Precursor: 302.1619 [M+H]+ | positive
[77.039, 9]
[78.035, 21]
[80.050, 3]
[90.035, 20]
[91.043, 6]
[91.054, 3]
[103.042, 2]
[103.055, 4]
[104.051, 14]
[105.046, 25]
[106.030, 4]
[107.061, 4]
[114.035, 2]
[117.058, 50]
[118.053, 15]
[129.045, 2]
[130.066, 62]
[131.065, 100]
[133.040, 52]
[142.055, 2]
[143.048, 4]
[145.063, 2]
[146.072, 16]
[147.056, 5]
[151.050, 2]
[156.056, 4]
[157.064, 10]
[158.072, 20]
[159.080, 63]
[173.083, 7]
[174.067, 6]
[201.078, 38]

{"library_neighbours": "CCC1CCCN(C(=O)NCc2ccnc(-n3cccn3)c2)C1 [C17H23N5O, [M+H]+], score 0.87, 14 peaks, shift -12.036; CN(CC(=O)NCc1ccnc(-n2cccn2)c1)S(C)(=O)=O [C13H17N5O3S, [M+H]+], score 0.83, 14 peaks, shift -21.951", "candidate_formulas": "C15H19N5O2 (+2.5 ppm), C15H27NOS2 (+4.0 ppm), C10H20ClN9 (+5.3 ppm), C10H25FN3O4P (-6.8 ppm), C10H17F2N9 (-9.5 ppm); 22 CHNOPSFCl formulas within 10 ppm", "formula": "C15H19N5O2", "precursor_ion": "C15H20N5O2+", "fragments": "201.078 C10H9N4O+, 158.072 C9H8N3+, 146.072 C8H8N3+, 133.040 C7H5N2O+, 118.053 C7H6N2+, 105.046 C6H5N2+, 90.035 C6H4N+, 78.035 C5H4N+", "groups": "urea, pyridine, pyrazole", "smiles": "O=C(NCc1ccnc(-n2cccn2)c1)NCC1CCOC1", "instrument": "Bruker timsTOF Pro 2", "collision_energy": "60 eV", "ccs": "164.9"}
